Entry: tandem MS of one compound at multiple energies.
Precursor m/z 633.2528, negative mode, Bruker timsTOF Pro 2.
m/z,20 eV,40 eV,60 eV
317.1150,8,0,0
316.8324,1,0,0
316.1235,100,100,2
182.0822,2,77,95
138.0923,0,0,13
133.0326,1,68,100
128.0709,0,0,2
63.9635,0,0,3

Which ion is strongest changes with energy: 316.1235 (C14H22NO5S-) at the low end, 133.0326 (C5H9O2S-) at the high end.
ADDUCT	[2M-H]-
FRAGMENTS	316.1235 C14H22NO5S-, 182.0822 C9H12NO3-, 138.0923 C8H12NO-, 133.0326 C5H9O2S-
FORMULA	C14H23NO5S
SMILES	CC1(C(=O)O)CCN(C(=O)CCS(=O)(=O)C2CCCC2)C1
